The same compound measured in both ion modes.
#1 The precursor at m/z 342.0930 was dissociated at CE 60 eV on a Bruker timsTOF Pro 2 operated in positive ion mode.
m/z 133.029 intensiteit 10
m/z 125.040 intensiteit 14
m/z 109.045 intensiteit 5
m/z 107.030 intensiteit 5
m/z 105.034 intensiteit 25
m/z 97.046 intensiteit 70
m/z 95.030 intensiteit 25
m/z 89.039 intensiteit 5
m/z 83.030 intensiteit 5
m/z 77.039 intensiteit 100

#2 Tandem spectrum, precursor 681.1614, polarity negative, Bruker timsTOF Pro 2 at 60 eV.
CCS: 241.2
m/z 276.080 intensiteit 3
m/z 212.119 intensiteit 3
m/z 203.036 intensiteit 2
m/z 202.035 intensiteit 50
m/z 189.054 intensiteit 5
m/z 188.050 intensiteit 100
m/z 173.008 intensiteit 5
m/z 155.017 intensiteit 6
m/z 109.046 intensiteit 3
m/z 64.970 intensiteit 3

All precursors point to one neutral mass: 341.0857 from 342.0930 as [M+H]+; 341.0843 from 681.1614 as [2M-H]-.
Question: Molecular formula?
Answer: C14H16FN3O4S
Question: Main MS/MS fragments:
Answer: from the [M+H]+ precursor, 125.040 C7H6FO+, 107.030 C7H4F+, 105.034 C7H5O+, 97.046 C6H6F+, 95.030 C6H4F+
Question: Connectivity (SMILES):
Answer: Cc1cc(C(=O)O)c(F)c(S(=O)(=O)N(C)CCn2cccn2)c1
